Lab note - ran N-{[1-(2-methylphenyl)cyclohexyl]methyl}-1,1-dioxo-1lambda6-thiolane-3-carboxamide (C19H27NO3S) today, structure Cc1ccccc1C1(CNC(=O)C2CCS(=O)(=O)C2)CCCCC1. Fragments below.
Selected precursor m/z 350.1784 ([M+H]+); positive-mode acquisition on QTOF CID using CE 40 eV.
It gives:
67.055[5] <C5H7+>
77.039[3] <C6H5+>
79.054[4] <C6H7+>
95.086[40] <C7H11+>
105.070[100] <C8H9+>
129.001[10] <C5H5O2S+>
147.012[25] <C5H7O3S+>
164.038[5] <C5H10NO3S+>
CCS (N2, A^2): 183.7
